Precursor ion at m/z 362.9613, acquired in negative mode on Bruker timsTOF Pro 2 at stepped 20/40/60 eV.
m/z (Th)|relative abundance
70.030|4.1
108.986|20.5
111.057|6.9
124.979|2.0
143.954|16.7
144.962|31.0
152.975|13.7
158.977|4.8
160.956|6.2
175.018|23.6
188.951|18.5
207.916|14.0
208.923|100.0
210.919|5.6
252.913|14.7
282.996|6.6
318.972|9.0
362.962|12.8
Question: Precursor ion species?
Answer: [M-H]-
Question: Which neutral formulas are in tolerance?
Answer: C12H10Cl2N2O5S (-0.5 ppm), C9H13ClO9S2 (-1.0 ppm), C17H5ClF3O2P (+4.9 ppm), C21H4Cl2F2 (+7.6 ppm), C11H11Cl2N4O2PS (-8.7 ppm); 140 CHNOPSFCl formulas within 10 ppm
Question: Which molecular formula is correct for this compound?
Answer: C12H10Cl2N2O5S
Question: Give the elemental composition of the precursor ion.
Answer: C12H9Cl2N2O5S-
Question: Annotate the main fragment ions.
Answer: 252.913 C7H3Cl2O4S-, 208.923 C6H3Cl2O2S-, 207.916 C6H2Cl2O2S-, 188.951 C7H3Cl2O2-, 175.018 C5H7N2O3S-, 152.975 C7H2ClO2-, 144.962 C6H3Cl2-, 108.986 C6H2Cl-
Question: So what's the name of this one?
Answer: 3,4-dichloro-5-[(3,5-dimethyl-1,2-oxazol-4-yl)sulfamoyl]benzoic acid
Question: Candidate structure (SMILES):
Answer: Cc1noc(C)c1NS(=O)(=O)c1cc(C(=O)O)cc(Cl)c1Cl
